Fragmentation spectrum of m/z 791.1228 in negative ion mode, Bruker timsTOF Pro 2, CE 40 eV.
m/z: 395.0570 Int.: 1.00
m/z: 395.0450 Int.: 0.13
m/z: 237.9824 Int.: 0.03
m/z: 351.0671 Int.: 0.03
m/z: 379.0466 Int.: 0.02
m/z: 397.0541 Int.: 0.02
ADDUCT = [2M-H]-
NEUTRAL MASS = 396.0644
FORMULA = C18H18Cl2N2O4
FRAGMENTS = 395.0570 C18H17Cl2N2O4-; 237.9824 C11H6Cl2NO-
SMILES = CC(C)(CCC(=O)O)NC(=O)c1ccc(Oc2cccc(Cl)c2Cl)nc1
